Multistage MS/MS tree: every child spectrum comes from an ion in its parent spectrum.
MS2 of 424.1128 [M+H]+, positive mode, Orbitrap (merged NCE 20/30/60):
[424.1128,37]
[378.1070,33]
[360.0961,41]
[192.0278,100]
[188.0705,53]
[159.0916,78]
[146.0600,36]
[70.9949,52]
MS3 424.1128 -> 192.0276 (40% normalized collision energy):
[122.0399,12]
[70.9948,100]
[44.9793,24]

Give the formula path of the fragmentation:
C22H19FN3O3S+ -(C12H12N2O3)-> C10H7FNS+
Empirical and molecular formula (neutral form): C22H18FN3O3S
What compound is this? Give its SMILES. s1cc(CC(=O)NC(Cc2c[nH]c3ccccc23)C(=O)O)nc1-c1ccc(F)cc1
